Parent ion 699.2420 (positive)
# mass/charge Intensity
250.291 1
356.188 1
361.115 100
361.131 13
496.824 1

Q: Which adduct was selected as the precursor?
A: [2M+Na]+
Q: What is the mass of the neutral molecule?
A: 338.1258
Q: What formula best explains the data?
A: C14H19ClN6O2
Q: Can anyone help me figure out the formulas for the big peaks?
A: 361.115 C14H19ClN6NaO2+
Q: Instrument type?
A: Bruker timsTOF Pro 2
Q: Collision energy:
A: stepped 20/40/60 eV
Q: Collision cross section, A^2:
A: 254.7
